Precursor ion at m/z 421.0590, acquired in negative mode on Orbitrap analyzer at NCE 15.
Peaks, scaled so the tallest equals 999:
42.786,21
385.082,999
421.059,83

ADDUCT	[M+Cl]-
NEUTRAL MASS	386.0912
CANDIDATE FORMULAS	C11H18F3N6O2PS (-1.5 ppm), C12H24Cl2F3N2O2P (-2.2 ppm), C22H20ClFOS (-3.0 ppm), C17H17F3N2O3S (-4.1 ppm), C20H13F3N2O3 (+4.6 ppm); 90 CHNOPSFCl formulas within 5 ppm
FORMULA	C17H17F3N2O3S
SMILES	C(=O)(Nc1ccc(F)c(F)c1)c1cc(S(=O)(=O)NC(C)CC)ccc1F
